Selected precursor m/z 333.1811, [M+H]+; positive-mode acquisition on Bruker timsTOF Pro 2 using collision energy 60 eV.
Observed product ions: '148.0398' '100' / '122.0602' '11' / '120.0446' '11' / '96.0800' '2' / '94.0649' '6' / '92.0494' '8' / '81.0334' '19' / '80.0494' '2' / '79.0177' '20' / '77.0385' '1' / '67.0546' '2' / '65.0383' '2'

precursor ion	C18H25N2O4+
formula	C18H24N2O4
smiles	CCOC(=O)c1[nH]c(C)c(C(=O)NC(C)CCc2ccco2)c1C
